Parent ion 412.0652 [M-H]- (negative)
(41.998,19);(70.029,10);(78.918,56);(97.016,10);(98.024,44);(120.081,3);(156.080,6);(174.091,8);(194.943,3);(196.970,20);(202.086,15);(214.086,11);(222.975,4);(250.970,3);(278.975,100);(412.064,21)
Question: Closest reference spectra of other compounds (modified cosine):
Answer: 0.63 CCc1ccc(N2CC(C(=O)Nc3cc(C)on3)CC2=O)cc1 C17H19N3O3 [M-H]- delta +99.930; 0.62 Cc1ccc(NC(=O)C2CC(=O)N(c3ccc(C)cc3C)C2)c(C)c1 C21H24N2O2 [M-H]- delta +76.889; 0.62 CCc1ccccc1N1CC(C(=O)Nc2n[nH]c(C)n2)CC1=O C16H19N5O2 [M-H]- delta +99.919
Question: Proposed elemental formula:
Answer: C20H20BrN3O2
Question: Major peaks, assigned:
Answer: 278.975 C11H8BrN2O2-; 98.024 C4H4NO2-; 78.918 Br-
Question: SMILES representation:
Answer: Cc1ccc(N2CC(C(=O)NN=Cc3ccc(Br)cc3)CC2=O)c(C)c1
Question: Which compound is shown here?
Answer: N'-[(E)-(4-bromophenyl)methylidene]-1-(2,4-dimethylphenyl)-5-oxopyrrolidine-3-carbohydrazide
Question: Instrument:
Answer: Orbitrap ID-X
Question: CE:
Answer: NCE 20/30/60 merged
